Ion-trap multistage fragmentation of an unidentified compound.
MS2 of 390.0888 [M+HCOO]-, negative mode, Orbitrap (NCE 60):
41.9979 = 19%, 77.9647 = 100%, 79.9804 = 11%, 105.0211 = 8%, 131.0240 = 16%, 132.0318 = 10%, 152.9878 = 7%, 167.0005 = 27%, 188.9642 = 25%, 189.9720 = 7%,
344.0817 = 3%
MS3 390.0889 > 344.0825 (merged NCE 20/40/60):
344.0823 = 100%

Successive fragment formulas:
C15H21ClN3O5S- -(CH2O2)-> C14H19ClN3O3S-
Formula	C14H20ClN3O3S
Name	clopamide
Smiles	O=S(N)(=O)c1cc(C(=O)NN2C(C)CCCC2C)ccc1Cl
